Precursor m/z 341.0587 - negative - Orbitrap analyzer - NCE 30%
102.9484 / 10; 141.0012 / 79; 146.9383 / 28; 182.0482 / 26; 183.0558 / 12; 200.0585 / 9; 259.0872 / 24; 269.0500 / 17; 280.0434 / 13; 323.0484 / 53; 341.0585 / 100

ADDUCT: [M-H]-
CANDIDATE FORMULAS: C18H15FN2S2 (-0.3 ppm), C23H9F3 (+1.0 ppm), C14H18ClF3O2S (-2.4 ppm), C10H9ClF2N10 (-2.5 ppm), C17H14N2O4S (-4.2 ppm); 58 CHNOPSFCl formulas within 5 ppm
FORMULA: C17H14N2O4S
FRAGMENTS: 323.0484 C17H11N2O3S-, 280.0434 C16H10NO2S-, 200.0585 C11H8N2O2-, 183.0558 C11H7N2O-, 141.0012 C6H5O2S-
NAME: oxamflatin
SMILES: O=C(C=CC#Cc1cccc(NS(=O)(=O)c2ccccc2)c1)NO
